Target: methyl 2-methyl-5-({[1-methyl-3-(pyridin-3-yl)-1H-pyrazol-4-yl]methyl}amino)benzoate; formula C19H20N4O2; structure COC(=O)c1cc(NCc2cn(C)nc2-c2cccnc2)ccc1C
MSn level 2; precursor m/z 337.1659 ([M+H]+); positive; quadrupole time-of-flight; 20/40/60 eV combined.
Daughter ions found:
131.0610:0.15 172.0877:0.60(C10H10N3+) 233.1077:0.12 234.1043:0.14 235.1101:0.15 250.1342:0.16 305.1403:1.00(C18H17N4O+) 337.1663:0.25(C19H21N4O2+)
CCS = 176.2
